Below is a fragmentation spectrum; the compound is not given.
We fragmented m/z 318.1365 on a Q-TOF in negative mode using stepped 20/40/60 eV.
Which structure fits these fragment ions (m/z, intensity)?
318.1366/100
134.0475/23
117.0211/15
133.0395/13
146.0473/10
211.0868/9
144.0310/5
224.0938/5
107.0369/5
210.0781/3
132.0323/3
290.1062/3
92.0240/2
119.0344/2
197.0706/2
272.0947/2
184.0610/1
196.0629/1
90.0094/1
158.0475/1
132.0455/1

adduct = [M-H]-
formula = C18H17N5O
smiles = C1=CC2(CCCN(c3ncnc4nc[nH]c34)C2)Oc2ccccc21
